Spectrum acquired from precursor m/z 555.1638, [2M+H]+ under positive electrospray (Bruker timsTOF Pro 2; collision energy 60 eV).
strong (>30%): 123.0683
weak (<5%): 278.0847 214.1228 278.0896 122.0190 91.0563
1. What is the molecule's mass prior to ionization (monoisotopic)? 277.0773
2. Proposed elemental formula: C14H15NO3S
3. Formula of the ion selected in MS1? C28H31N2O6S2+
4. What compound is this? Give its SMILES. Cn1ccc(CS(=O)(=O)Cc2ccccc2)cc1=O
